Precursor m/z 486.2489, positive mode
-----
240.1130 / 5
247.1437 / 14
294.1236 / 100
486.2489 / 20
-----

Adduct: [M+H]+
Neutral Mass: 485.2427
Formula: C28H31N5O3
Precursor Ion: C28H32N5O3+
Fragments: 294.1236 C17H16N3O2+; 247.1437 C14H19N2O2+; 240.1130 C14H14N3O+
Smiles: COc1cccc(N2CCN(C(=O)CCn3ccn4nc(-c5ccc(C)c(C)c5)cc4c3=O)CC2)c1
Instrument: Orbitrap ID-X
Collision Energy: NCE 20%
